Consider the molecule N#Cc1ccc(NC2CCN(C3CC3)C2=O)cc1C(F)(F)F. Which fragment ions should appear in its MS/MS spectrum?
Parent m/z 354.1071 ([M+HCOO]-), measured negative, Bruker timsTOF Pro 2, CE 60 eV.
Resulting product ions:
[184.0382,999][C9H5F3N-] [211.0496,590][C10H6F3N2-] [170.0218,538][C8H3F3N-] [171.0352,489][C10H4FN2-] [185.0323,416][C8H4F3N2-] [151.0315,210] [191.0432,131][C10H5F2N2-] [114.0363,118]
CCS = 177.9
